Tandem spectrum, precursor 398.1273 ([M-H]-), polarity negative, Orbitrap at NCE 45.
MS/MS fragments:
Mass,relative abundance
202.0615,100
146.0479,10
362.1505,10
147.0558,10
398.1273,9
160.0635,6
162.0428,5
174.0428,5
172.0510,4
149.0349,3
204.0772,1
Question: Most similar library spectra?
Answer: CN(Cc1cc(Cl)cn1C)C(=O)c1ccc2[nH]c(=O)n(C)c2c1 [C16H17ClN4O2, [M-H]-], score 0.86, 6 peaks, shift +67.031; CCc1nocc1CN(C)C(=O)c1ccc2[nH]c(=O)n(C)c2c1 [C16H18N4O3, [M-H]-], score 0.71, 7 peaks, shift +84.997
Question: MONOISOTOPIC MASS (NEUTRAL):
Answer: 399.1350
Question: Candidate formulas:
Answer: C18H26Cl2F3NO (+0.6 ppm), C13H23ClF5N3O3 (-0.6 ppm), C21H22ClN3O3 (-1.0 ppm), C20H19F2N5S (+4.1 ppm); 67 CHNOPSFCl formulas within 5 ppm
Question: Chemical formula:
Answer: C21H22ClN3O3
Question: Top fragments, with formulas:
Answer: 362.1505 C21H20N3O3-; 202.0615 C10H8N3O2-; 172.0510 C9H6N3O-; 147.0558 C8H7N2O-
Question: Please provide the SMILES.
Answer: O=c1[nH]c2ccc(C(=O)NCC3(c4ccccc4Cl)CCOCC3)cc2n1C
